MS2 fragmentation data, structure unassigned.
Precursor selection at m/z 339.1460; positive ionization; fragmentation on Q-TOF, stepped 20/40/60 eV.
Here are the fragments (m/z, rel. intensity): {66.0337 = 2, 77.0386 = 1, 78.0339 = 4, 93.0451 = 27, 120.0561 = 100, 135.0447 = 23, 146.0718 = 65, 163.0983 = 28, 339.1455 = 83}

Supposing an [M+H]+ ion, M works out to 339.1460 - 1.0073 = 338.1387 Da.
Considering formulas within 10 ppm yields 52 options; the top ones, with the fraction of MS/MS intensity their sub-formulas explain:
C11H18N10OS +0.4 ppm, 100%
C15H19FN4O4 -0.9 ppm, 100%
C18H18N4O3 +2.5 ppm, 100%
Parsimony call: C18H18N4O3 (+2.5 ppm, RDBE 12) beats C11H18N10OS, which covers the fragments equally but needs more heteroatom kinds.
Peak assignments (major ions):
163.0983 C8H11N4+, loss of C10H8O3
146.0718 C8H8N3+, loss of C10H11NO3
135.0447 C8H7O2+, loss of C10H12N4O; methylenedioxybenzyl or methoxybenzoyl
120.0561 C6H6N3+, loss of C12H13NO3
78.0339 C5H4N+, loss of C13H15N3O3
Proposed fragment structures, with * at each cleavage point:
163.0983 *NC(C)c1nnc2ccccn12
146.0718 *C(C)c1nnc2ccccn12
135.0447 *Cc1ccc2c(c1)OCO2
120.0561 *c1nnc2ccccn12
Answer: C18H18N4O3, CC(NC(=O)CCc1ccc2c(c1)OCO2)c1nnc2ccccn12
